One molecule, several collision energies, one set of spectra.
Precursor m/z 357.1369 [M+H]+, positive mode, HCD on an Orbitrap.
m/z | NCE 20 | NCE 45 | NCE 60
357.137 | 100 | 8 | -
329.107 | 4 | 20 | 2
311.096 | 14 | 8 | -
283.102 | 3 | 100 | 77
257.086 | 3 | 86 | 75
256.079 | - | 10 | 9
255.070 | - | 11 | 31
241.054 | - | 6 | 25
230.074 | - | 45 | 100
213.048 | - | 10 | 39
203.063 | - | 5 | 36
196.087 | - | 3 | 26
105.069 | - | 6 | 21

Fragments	329.107 C16H17N4O2S+, 311.096 C16H15N4OS+, 283.102 C15H15N4S+, 257.086 C13H13N4S+, 255.070 C13H11N4S+, 241.054 C12H9N4S+, 105.069 C8H9+
Formula	C18H20N4O2S
Smiles	CCOC(=O)C(C)Sc1ncnc2c1cnn2-c1ccc(C)cc1C
